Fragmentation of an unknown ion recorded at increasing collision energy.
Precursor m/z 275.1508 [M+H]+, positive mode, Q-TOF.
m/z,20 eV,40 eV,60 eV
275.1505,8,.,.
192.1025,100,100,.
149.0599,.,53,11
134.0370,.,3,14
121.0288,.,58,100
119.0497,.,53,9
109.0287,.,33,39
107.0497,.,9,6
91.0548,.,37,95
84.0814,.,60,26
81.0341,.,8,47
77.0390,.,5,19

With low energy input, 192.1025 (C11H14NO2+) is the prominent product ion; with high energy input, 121.0288 (C7H5O2+) is.
1. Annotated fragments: 192.1025 C11H14NO2+; 149.0599 C9H9O2+; 121.0288 C7H5O2+; 119.0497 C8H7O+; 109.0287 C6H5O2+; 91.0548 C7H7+; 84.0814 C5H10N+; 81.0341 C5H5O+
2. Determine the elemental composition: C14H18N4O2
3. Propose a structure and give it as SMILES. CN(Cc1ncnn1C)CC1COc2ccccc2O1
4. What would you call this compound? [(2,3-dihydro-1,4-benzodioxin-2-yl)methyl](methyl)[(1-methyl-1H-1,2,4-triazol-5-yl)methyl]amine
